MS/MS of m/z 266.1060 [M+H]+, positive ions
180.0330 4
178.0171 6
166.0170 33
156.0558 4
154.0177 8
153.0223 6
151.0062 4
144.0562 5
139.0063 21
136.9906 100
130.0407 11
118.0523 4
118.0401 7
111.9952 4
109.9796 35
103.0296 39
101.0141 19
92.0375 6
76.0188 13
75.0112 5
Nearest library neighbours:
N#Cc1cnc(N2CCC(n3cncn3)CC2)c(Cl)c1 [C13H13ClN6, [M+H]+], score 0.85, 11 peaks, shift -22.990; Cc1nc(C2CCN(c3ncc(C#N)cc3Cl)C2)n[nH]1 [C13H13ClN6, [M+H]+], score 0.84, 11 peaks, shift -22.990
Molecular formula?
C13H16ClN3O
Precursor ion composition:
C13H17ClN3O+
Which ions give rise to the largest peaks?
166.0170 C7H5ClN3+, 139.0063 C6H4ClN2+, 136.9906 C6H2ClN2+, 130.0407 C7H4N3+, 109.9796 C5HClN+, 103.0296 C6H3N2+, 101.0141 C6HN2+, 76.0188 C5H2N+
DBE:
7
Identify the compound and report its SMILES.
COCC1CCN(c2ncc(C#N)cc2Cl)CC1
MS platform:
Bruker timsTOF Pro 2
CE:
60 eV
CCS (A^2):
156.0
